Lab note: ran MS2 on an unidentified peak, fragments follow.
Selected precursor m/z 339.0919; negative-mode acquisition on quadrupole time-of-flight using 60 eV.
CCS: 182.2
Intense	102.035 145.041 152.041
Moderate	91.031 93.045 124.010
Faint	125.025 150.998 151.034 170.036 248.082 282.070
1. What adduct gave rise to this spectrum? [M-H]-
2. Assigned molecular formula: C17H16N4O2S
3. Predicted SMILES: Cc1nnc(-c2ccccc2C(=O)Nc2nc3c(s2)CCCC3)o1
